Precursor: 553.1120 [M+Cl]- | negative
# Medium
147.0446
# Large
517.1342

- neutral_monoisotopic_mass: 518.1424
- What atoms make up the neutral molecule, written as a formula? C25H26O12
- Peak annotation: 517.1342 C25H25O12-, 147.0446 C9H7O2-
- Annotated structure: O=C(C=Cc1ccc(O)cc1)OCC1=CC2OC(=O)C3=COC(OC4OC(CO)C(O)C(O)C4O)C1C32
- Compound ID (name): 10-O-Coumaroyl-10-O-deacetylasperuloside
- Producer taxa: Daphniphyllum himalense, Daphniphyllum himalaense, Daphniphyllum angustifolium
- Instrument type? Orbitrap ID-X
- Collision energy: 15% (normalized)
